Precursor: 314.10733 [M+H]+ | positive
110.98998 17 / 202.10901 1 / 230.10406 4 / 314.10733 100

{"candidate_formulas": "C7H17ClFN9S (+0.1 ppm), C15H15N5OS (+1.0 ppm), C12H16FN5O2S (-2.6 ppm); 21 CHNOPSFCl formulas within 5 ppm", "formula": "C15H15N5OS", "precursor_ion": "C15H16N5OS+", "groups": "amide, pyridine, piperazine, thiophene", "smiles": "O=C(c1cccs1)N1CCN(c2nnc3ccccn23)CC1", "name": "1-(THIOPHENE-2-CARBONYL)-4-{[1,2,4]TRIAZOLO[4,3-A]PYRIDIN-3-YL}PIPERAZINE", "instrument": "Orbitrap ID-X", "collision_energy": "NCE 20%"}
